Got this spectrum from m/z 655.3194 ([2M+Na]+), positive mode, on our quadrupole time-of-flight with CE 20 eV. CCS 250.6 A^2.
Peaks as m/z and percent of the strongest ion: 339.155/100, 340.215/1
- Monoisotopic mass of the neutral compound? 316.1648
- Molecular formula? C15H20N6O2
